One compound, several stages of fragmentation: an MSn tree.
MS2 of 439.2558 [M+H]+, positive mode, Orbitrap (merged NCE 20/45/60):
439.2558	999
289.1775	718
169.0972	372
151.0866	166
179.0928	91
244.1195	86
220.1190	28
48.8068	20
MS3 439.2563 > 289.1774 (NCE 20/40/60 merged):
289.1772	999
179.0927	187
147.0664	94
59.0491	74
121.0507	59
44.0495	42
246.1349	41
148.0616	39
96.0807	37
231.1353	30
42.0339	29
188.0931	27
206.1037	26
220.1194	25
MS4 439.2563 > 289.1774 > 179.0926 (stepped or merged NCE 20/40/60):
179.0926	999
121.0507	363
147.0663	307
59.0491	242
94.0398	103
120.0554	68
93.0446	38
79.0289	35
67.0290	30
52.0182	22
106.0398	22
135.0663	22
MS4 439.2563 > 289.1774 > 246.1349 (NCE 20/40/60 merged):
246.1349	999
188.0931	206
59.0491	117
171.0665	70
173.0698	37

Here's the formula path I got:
C22H31N8O2+ -(C8H10N2O)-> C14H21N6O+ -(C6H10N2)-> C8H11N4O+
C22H31N8O2+ -(C8H10N2O)-> C14H21N6O+ -(C2H5N)-> C12H16N5O+
Chemical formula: C22H30N8O2
Canonical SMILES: COCCn1cnc2c(N3CC4CN(C(=O)c5cc(C(C)(C)C)[nH]n5)CC4C3)ncnc21
